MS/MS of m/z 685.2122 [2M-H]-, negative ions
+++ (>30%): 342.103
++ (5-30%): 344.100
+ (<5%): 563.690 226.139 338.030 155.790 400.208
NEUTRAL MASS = 343.1103
FORMULA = C16H17N5O2S
INSTRUMENT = Bruker timsTOF Pro 2
COLLISION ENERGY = stepped 20/40/60 eV
CCS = 234.8
